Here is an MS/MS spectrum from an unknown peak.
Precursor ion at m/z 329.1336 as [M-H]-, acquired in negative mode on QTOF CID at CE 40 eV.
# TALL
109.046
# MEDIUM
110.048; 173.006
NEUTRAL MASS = 330.1413
PRECURSOR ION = C15H22FN2O3S-
FORMULA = C15H23FN2O3S
SMILES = CCN(CC(=O)NC(C)(C)C)S(=O)(=O)Cc1cccc(F)c1
